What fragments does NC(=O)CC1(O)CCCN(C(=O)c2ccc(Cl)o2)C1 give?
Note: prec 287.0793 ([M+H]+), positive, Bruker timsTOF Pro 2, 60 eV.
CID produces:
peaks:
  72.9853: 21  # C3H2Cl+
  100.9797: 8  # C4H2ClO+
  128.9746: 100  # C5H2ClO2+
